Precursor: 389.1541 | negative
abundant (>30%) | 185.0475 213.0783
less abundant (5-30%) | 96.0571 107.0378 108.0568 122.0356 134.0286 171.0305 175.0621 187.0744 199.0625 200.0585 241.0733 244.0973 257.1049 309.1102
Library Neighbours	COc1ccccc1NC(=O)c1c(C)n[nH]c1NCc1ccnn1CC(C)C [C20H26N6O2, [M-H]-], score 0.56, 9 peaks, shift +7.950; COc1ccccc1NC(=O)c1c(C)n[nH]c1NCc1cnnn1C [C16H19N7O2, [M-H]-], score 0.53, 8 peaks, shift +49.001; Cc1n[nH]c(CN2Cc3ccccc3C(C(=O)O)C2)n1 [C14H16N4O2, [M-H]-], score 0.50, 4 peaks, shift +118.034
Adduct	[M-H]-
Candidate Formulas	C18H20F2N6O2 (-0.5 ppm), C16H28ClN4O3P (+6.7 ppm), C15H30ClF2N2O3P (-9.5 ppm); 117 CHNOPSFCl formulas within 10 ppm
Formula	C18H20F2N6O2
Fragments	257.1049 C13H13N4O2-, 213.0783 C11H9N4O-, 122.0356 C5H4N3O-
Smiles	COc1ccccc1NC(=O)c1c(C)n[nH]c1NCc1cnn(CC(F)F)c1
Instrument	Bruker timsTOF Pro 2
Collision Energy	40 eV
Ccs	191.9
